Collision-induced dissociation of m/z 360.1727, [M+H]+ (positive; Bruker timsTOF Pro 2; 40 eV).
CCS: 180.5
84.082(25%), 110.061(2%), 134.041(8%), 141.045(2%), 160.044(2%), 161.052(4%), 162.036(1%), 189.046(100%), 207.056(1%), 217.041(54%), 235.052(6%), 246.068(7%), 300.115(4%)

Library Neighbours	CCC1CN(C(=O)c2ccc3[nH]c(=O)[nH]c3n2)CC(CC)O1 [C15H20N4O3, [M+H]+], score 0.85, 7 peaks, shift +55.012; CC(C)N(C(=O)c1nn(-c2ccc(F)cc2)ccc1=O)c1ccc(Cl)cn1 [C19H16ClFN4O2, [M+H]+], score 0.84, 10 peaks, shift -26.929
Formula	C19H22FN3O3
Fragments	217.041 C11H6FN2O2+; 189.046 C10H6FN2O+; 84.082 C5H10N+
Smiles	CC(C)OC1CCCN(C(=O)c2nn(-c3ccc(F)cc3)ccc2=O)C1
